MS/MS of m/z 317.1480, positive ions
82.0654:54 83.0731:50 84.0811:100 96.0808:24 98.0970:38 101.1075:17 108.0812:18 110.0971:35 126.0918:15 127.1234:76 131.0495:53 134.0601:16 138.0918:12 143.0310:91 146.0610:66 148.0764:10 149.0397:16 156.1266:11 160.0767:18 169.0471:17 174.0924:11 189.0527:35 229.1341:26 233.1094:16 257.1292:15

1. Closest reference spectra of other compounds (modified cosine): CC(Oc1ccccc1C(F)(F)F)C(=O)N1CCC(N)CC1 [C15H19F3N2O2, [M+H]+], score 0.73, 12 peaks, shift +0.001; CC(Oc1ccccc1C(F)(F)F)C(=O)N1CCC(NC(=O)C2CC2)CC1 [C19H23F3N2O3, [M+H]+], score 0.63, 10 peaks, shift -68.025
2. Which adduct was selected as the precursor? [M+H]+
3. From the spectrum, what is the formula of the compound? C15H19F3N2O2
4. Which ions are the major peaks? 127.1234 C7H15N2+; 84.0811 C5H10N+; 82.0654 C5H8N+
5. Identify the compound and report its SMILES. CC(Oc1ccccc1C(F)(F)F)C(=O)N1CCC(CN)C1
6. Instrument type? Bruker timsTOF Pro 2
7. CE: 40 eV
8. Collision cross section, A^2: 164.9
